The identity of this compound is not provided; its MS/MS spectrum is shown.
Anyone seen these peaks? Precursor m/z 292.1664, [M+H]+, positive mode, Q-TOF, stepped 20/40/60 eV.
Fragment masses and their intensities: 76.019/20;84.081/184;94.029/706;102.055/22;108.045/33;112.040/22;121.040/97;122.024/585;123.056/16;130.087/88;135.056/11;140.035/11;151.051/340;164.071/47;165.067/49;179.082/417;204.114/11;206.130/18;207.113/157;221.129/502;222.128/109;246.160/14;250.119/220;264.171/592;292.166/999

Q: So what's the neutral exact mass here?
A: 291.1583
Q: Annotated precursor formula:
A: C15H22N3O3+
Q: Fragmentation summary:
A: 264.171 C14H22N3O2+; 250.119 C12H16N3O3+; 221.129 C12H17N2O2+; 179.082 C9H11N2O2+; 151.051 C7H7N2O2+; 122.024 C6H4NO2+; 94.029 C5H4NO+; 84.081 C5H10N+
Q: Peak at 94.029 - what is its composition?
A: C5H4NO+
Q: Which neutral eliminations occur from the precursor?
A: CO (carbon monoxide) to 264.171, C3H6 (propene) to 250.119
Q: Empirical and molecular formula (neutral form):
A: C15H21N3O3
Q: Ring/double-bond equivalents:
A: 7
Q: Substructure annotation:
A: amide; lactam; pyridine
Q: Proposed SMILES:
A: C(=O)(c1ccc(OC(C)C)cn1)N1CCCNC(=O)C1C
